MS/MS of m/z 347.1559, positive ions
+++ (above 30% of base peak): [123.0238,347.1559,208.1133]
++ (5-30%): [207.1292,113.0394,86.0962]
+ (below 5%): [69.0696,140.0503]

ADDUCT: [M+H]+
NEUTRAL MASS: 346.1493
FORMULA: C19H20F2N2O2
SMILES: CC(C)(CNC(=O)c1cccc(F)c1)CNC(=O)c1cccc(F)c1
NAME: 3-fluoro-N-{3-[(3-fluorobenzoyl)amino]-2,2-dimethylpropyl}benzamide
INSTRUMENT: Orbitrap ID-X
COLLISION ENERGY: merged NCE 15/20/30/60
